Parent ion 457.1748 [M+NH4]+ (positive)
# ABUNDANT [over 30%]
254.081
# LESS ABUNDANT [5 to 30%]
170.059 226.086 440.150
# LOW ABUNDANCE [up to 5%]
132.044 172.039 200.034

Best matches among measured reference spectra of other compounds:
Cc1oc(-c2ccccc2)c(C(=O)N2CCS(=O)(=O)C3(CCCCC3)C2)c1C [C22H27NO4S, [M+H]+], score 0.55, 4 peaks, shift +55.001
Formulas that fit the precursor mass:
C27H21NO5 (-2.3 ppm), C12H28ClFN5O7P (+2.5 ppm), C15H18F5N7O3 (+4.2 ppm); 112 CHNOPSFCl formulas within 5 ppm
What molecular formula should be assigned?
C27H21NO5
Compute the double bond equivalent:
18
Propose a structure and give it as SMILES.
O=C(OCC(=O)c1cccc2ccccc12)c1cccc(N2C(=O)C3CC=CCC3C2=O)c1
Instrument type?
Orbitrap ID-X
CE:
stepped or merged NCE 15/20/60
